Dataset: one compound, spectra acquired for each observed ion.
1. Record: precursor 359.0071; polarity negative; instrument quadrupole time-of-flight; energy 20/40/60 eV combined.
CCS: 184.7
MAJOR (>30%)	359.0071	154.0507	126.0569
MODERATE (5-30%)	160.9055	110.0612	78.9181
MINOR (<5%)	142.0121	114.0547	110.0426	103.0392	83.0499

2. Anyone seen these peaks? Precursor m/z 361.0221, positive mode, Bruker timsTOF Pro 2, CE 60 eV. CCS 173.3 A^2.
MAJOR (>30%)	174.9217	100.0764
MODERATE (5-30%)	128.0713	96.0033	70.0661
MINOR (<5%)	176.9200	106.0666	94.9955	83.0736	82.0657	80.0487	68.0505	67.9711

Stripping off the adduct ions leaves 360.0144 from 359.0071 as [M-H]-, 360.0148 from 361.0221 as [M+H]+.
Molecular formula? C13H17BrN2O3S. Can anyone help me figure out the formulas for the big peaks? from the [M+H]+ precursor, 174.9217 C5H4BrS+, 128.0713 C6H10NO2+, 100.0764 C5H10NO+, 96.0033 C5H4S+, 70.0661 C4H8N+. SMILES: c1(Br)csc(CN(C)C(=O)CN2CCCC2C(=O)O)c1.
